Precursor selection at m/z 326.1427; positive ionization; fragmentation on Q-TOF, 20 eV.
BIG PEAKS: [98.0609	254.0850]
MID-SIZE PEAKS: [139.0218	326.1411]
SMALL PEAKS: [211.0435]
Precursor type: [M+H]+. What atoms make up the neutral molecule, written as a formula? C16H23NO4S. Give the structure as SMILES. Cc1ccc(S(=O)(=O)CCC(=O)N2CCOCC2(C)C)cc1. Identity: 1-(3,3-dimethylmorpholin-4-yl)-3-(4-methylbenzenesulfonyl)propan-1-one.
